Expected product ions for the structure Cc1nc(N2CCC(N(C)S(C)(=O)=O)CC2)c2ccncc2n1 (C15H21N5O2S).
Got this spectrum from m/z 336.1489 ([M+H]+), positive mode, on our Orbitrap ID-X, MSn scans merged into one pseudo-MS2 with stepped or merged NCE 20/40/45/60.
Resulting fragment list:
strong (>30%): 199.0977 200.1055 336.1488
medium (5-30%): 70.0648 160.0868 173.0820 184.0743 185.0821 187.0977 213.1134 242.1400 256.1556
